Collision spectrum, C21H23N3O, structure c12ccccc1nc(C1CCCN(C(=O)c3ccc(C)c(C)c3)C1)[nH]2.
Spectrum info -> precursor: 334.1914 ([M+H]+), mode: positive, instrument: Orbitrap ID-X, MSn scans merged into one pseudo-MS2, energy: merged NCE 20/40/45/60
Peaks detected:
abundant, >30%	79.0541 95.0490 105.0697 133.0645 334.1910
less abundant, 5-30%	51.0229 53.0385 77.0384 103.0541 105.0446 123.0802 133.0756 169.0760 170.0838 185.1072
low abundance, <5%	168.0681
